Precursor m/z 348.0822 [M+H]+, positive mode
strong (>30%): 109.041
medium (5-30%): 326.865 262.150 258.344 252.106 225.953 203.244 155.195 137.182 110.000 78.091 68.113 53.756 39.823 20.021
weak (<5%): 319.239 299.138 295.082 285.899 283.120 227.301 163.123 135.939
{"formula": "C16H14FN3O3S", "rdbe": "11", "instrument": "Bruker timsTOF Pro 2", "collision_energy": "60 eV", "ccs": "249.1"}
